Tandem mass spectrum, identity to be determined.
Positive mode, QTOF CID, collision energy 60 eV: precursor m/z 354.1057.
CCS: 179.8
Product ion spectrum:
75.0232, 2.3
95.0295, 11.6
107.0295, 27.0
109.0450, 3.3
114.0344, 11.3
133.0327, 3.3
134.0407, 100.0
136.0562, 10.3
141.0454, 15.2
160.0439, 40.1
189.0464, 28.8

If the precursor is [M+H]+, then M = 354.1057 - 1.0073 = 353.0984 Da.
Taking C19H13F2N3O2 from the 101 candidates at 10 ppm (+2.4 ppm error, RDBE 14).
Consistent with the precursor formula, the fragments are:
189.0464 C10H6FN2O+, loss of C9H8FNO
136.0562 C8H7FN+, loss of C11H7FN2O2
133.0327 C8H4FN+, loss of C11H10FN2O2
109.0450 C7H6F+, loss of C12H8FN3O2; fluorobenzyl
107.0295 C7H4F+, loss of C12H10FN3O2
95.0295 C6H4F+, loss of C13H10FN3O2
This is 3-(5-fluoro-2,3-dihydro-1H-indole-1-carbonyl)-1-(4-fluorophenyl)-1,4-dihydropyridazin-4-one (C19H13F2N3O2): c1cc2c(cc1F)CCN2C(=O)c1nn(-c2ccc(F)cc2)ccc1=O
Some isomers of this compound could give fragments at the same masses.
